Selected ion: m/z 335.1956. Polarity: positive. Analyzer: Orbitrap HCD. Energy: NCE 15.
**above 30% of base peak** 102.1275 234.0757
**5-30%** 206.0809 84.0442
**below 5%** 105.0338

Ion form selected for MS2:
[M+H]+
Formula:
C18H26N2O4
Characteristic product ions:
105.0338 = benzoyl
Which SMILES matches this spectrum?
O=C(O)CCC(NC(=O)c1ccccc1)C(=O)N(CCC)CCC
Name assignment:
proglumide
